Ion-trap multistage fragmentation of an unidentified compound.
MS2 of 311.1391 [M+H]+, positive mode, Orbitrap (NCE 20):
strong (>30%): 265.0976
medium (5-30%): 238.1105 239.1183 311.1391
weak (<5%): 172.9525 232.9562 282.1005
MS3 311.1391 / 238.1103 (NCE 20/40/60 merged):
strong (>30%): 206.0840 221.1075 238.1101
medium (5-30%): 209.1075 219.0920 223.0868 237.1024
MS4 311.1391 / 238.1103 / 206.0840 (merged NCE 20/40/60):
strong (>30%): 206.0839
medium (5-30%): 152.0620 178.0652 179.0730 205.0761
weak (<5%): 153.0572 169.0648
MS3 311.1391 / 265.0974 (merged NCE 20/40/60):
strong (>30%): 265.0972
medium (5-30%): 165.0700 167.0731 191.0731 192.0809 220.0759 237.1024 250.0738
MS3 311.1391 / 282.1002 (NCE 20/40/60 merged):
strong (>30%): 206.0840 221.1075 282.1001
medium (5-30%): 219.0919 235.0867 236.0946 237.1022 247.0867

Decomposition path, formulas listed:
C18H19N2O3+, minus C3H5O2 gives C15H14N2O+, minus CH4O gives C14H10N2+
C18H19N2O3+, minus C2H6O gives C16H13N2O2+
C18H19N2O3+, minus C2H5 gives C16H14N2O3+
Give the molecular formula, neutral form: C18H18N2O3. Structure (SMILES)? CCOC(=O)c1c(C)[nH]c(C=C2C(=O)Nc3ccccc32)c1C. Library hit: VEGF Receptor 2 Kinase Inhibitor I.
